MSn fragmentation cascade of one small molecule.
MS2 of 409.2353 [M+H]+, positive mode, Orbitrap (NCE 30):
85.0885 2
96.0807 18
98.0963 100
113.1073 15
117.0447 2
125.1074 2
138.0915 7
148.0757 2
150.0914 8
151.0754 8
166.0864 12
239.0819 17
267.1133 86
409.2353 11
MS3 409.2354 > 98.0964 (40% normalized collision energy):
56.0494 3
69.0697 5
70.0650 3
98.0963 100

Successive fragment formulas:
C22H29N6O2+ -(C16H17N5O2)-> C6H12N+
What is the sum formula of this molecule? C22H28N6O2. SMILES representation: CCOc1cc(CNCC2CCNCC2)ccc1Oc1nnnn1-c1ccccc1.
